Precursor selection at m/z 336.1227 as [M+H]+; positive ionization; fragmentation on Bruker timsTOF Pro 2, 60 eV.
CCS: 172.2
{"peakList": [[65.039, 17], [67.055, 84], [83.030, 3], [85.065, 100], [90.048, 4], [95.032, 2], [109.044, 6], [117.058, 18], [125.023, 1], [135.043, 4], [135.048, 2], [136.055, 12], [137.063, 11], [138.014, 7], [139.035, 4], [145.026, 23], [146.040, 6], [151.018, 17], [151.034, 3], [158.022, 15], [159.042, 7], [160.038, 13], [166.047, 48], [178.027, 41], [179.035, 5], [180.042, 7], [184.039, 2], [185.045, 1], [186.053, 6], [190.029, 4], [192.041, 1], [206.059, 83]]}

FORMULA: C15H17F4NO3
FRAGMENTS: 206.059 C9H8F4N+; 180.042 C7H6F4N+; 178.027 C7H4F4N+; 145.026 C7H4F3+; 136.055 C8H7FN+; 85.065 C5H9O+; 67.055 C5H7+; 65.039 C5H5+
GROUPS: amide; benzene ring; trifluoromethyl; aryl fluoride
SMILES: CC(OCC1CCCO1)C(=O)Nc1cc(C(F)(F)F)ccc1F
